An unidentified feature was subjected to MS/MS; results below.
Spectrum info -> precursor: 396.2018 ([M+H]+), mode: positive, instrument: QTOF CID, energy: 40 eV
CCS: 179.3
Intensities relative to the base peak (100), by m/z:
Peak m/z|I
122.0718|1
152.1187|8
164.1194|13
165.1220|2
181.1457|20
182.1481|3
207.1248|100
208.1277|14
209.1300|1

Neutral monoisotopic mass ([M+H]+): 396.2018 - 1.0073 = 395.1945 Da
The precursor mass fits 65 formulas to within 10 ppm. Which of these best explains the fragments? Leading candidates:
C16H25F4N5O2 +0.2 ppm, 100%
C15H26N9O2P -0.5 ppm, 100%
C19H24F3N5O +3.1 ppm, 99%
Equal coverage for C19H24F3N5O and C16H25F4N5O2 in the MS/MS; the formula we report is C19H24F3N5O (+3.1 ppm, RDBE 9).
Fragment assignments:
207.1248 C10H15N4O+, loss of C9H10F3N
152.1187 C8H14N3+, loss of C11H11F3N2O
Bond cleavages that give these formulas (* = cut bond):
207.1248 *C(=O)NCCc1nnc2n1CCCCC2
152.1187 *Cc1nnc2n1CCCCC2
Answer: C19H24F3N5O, C1CCc2nnc(CCNC(=O)NC(C)c3ccc(C(F)(F)F)cc3)n2CC1
